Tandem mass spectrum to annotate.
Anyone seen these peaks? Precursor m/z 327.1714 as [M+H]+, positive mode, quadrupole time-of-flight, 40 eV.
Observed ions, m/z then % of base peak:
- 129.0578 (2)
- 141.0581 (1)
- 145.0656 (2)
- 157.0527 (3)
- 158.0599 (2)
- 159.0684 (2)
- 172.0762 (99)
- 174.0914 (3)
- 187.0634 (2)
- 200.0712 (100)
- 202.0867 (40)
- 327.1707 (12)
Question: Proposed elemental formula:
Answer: C19H22N2O3
Question: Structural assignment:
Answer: COc1ccc2cc(C(=O)N3CCC4(CCOC4)C3)c(C)nc2c1
